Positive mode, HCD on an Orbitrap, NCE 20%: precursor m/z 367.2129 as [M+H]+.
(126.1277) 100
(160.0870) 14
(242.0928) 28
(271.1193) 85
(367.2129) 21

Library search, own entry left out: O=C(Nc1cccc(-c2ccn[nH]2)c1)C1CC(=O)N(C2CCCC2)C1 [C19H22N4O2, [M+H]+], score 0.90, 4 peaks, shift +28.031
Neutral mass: 366.2056
Which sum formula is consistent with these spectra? C21H26N4O2
Substructure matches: amide, lactam, benzene ring, pyrazole
Any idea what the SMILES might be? CC1CCC(N2CC(C(=O)Nc3cn[nH]c3-c3ccccc3)CC2=O)CC1
